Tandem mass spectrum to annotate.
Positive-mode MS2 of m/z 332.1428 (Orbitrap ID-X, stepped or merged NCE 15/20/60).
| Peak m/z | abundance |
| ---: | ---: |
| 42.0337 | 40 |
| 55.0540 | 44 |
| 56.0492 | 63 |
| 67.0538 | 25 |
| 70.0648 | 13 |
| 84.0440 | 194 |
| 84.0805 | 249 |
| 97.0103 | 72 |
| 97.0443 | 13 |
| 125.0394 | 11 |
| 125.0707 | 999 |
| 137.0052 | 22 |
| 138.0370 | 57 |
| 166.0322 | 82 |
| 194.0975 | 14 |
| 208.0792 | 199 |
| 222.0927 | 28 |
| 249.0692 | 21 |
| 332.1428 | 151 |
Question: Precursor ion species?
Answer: [M+H]+
Question: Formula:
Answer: C17H21N3O2S
Question: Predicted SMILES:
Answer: Cc1cc(OC2CCN(C(=O)Cc3ccsc3)CC2)nc(C)n1
